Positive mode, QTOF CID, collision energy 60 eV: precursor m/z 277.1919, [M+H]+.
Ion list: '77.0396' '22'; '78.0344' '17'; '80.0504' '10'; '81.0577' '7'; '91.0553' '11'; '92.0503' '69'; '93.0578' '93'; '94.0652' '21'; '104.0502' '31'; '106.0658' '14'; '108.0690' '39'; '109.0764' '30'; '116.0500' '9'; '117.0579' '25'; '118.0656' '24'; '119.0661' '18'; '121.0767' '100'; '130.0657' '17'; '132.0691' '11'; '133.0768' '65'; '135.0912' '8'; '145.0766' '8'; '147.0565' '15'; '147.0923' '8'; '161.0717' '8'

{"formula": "C16H24N2O2", "groups": "amide, methoxy, aniline nitrogen, benzene ring", "smiles": "COCCC(=O)Nc1cccc(N2CCCCCC2)c1"}
